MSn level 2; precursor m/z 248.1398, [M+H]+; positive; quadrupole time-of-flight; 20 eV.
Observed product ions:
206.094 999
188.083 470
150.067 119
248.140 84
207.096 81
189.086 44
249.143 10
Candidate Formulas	C13H17N3O2 (+1.8 ppm), C8H18ClN7 (+5.3 ppm), C8H17F4N3O (+7.1 ppm); 6 CHNOPSFCl formulas within 10 ppm
Formula	C13H17N3O2
Fragments	206.094 C10H12N3O2+; 188.083 C10H10N3O+; 150.067 C7H8N3O+
Neutral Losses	C3H6 (propene) to 206.094
Groups	amide; furan; pyrazole
Smiles	CCC(=O)Nc1cc(-c2ccco2)nn1C(C)C
